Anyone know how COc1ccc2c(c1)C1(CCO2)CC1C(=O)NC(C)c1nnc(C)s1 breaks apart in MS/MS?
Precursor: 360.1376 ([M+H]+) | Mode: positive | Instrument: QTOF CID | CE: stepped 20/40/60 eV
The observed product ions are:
intense [>30%]: 217.0864 [C13H13O3+] / 144.0593 [C5H10N3S+] / 101.0170 [C3H5N2S+] / 189.0912 [C12H13O2+]
moderate [5-30%]: 360.1376 [C18H22N3O3S+] / 174.0675 / 161.0597 [C10H9O2+] / 175.0751 [C11H11O2+]
Collision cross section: 174.3
